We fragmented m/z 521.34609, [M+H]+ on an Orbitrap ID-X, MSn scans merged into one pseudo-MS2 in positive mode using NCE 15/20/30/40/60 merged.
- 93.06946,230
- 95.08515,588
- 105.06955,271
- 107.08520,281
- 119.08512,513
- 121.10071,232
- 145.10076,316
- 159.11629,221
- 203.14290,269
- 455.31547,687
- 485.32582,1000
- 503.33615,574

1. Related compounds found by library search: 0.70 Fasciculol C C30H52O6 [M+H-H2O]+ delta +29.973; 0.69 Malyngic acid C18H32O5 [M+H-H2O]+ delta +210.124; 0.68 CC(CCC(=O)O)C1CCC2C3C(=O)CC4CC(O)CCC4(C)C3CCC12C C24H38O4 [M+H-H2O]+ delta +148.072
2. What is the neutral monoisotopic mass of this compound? 520.3400
3. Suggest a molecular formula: C30H48O7
4. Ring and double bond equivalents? 7
5. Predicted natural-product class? Terpenoids / Triterpenoids
6. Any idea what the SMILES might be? CC1(C)CCC2(C(=O)O)C(O)CC3(C)C(=CCC4C5(C)CC(O)C(O)C(CO)(CO)C5CCC43C)C2C1
7. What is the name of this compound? Platicodigenin
8. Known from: Platycodon grandiflorus
